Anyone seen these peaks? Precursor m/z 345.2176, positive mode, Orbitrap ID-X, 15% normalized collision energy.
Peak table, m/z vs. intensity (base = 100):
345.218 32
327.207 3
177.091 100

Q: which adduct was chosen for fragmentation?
[M+H]+
Mass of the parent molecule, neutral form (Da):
344.2100
Determine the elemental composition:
C20H28N2O3
Product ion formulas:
177.091 C11H13O2+
How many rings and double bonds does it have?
8
Write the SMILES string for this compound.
CC(C)COc1cccc(C(=O)N2CCCCC2C2CNC(=O)C2)c1
